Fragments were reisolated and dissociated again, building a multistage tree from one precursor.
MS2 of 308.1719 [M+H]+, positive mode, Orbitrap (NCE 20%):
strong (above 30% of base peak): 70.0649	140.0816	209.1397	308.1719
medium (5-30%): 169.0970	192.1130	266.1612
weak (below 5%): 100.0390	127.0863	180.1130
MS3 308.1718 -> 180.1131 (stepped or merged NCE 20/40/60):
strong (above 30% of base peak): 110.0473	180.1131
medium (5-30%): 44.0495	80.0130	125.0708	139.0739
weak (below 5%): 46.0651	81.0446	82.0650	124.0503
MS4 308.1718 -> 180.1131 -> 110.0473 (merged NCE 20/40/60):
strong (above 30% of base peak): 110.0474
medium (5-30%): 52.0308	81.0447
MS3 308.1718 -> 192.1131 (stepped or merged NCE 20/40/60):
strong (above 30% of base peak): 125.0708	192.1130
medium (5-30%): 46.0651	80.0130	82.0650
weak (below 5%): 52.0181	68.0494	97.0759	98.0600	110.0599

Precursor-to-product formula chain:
C14H22N5O3+ -(C5H8N2O2)-> C9H14N3O+ -(C4H8N)-> C5H6N2O+
C14H22N5O3+ -(C4H8N2O2)-> C10H14N3O+
Q: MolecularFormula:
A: C14H21N5O3
Q: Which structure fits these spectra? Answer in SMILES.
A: CN(C)c1ccc(OC2CCN(C(=O)CNC(C)=O)C2)nn1
